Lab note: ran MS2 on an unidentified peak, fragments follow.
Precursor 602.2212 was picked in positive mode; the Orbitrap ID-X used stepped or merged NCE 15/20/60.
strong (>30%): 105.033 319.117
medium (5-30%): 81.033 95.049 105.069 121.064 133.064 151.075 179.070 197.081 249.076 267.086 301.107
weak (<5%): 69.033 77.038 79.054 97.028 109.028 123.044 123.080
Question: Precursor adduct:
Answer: [M+NH4]+
Question: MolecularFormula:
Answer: C30H32O12
Question: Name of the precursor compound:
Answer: Benzoylalbiflorin
Question: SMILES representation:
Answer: O(CC12C(=O)OC3(C)CC(O)C1CC32OC1OC(COC(=O)c2ccccc2)C(O)C(O)C1O)C(=O)c1ccccc1
Question: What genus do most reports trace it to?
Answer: Paeonia
